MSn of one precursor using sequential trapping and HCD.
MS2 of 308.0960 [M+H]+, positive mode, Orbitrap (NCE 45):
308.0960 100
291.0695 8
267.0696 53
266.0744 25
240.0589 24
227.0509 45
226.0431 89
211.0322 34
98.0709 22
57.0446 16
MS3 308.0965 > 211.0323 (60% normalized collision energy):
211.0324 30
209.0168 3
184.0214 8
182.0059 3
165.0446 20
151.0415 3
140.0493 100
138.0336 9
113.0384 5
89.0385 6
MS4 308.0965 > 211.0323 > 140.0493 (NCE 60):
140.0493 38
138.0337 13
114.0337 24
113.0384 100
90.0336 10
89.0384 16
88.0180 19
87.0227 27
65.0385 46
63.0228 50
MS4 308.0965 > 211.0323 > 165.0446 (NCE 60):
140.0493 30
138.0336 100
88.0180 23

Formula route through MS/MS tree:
C16H14N5S+ -(C4H7N3)-> C12H7N2S+ -(CH2S)-> C11H5N2+
Question: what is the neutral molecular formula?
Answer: C16H13N5S
Question: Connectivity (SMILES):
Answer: Cc1cc(N)n(-c2ncnc3scc(-c4ccccc4)c23)n1
